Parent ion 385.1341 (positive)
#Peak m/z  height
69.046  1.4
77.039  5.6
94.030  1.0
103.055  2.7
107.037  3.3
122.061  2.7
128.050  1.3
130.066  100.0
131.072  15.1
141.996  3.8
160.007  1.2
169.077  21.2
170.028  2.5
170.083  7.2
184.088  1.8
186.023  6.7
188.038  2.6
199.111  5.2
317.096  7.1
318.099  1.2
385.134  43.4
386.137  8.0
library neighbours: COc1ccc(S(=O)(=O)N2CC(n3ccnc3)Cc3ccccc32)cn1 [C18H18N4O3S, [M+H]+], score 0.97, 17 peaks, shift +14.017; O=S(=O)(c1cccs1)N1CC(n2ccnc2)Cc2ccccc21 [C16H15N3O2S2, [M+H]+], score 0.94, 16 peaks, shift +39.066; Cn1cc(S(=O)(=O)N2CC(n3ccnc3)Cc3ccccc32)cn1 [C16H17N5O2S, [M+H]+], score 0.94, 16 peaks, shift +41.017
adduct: [M+H]+
formula: C19H20N4O3S
fragments: 317.096 C16H17N2O3S+, 186.023 C7H8NO3S+, 169.077 C11H9N2+, 141.996 C5H4NO2S+, 130.066 C9H8N+, 77.039 C6H5+
smiles: CCOc1ccc(S(=O)(=O)N2CC(n3ccnc3)Cc3ccccc32)cn1
name: 1-[(6-ethoxypyridin-3-yl)sulfonyl]-3-(1H-imidazol-1-yl)-1,2,3,4-tetrahydroquinoline
instrument: Bruker timsTOF Pro 2
collision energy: stepped 20/40/60 eV
ccs: 189.5
